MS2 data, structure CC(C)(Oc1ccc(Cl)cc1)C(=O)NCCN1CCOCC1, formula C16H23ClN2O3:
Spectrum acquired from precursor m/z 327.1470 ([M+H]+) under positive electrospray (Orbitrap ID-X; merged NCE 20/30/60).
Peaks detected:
intense [over 30%]:
98.0596 [C5H8NO+]	100.0753 [C5H10NO+]	113.0832 [C6H11NO+]	200.1518 [C10H20N2O2+]	240.0786 [C12H15ClNO2+]	327.1468 [C16H24ClN2O3+]
moderate [5 to 30%]:
112.0754 [C6H10NO+]	114.0910 [C6H12NO+]
